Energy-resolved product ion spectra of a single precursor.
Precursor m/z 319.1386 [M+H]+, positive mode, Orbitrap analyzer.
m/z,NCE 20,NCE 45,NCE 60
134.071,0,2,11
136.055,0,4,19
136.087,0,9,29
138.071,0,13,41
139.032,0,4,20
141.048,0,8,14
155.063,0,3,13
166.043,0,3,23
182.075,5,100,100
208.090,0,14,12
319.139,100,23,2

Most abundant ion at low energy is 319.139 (C16H20FN4S+); at high energy it is 182.075 (C8H12N3S+).
Major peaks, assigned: 208.090 C10H14N3S+, 182.075 C8H12N3S+, 166.043 C7H8N3S+, 141.048 C6H9N2S+, 139.032 C6H7N2S+, 138.071 C8H9FN+, 136.087 C7H10N3+, 136.055 C8H7FN+
Which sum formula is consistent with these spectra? C16H19FN4S
Molecular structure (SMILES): CSc1ncc(C)c(N2CCN(c3ccc(F)cc3)CC2)n1
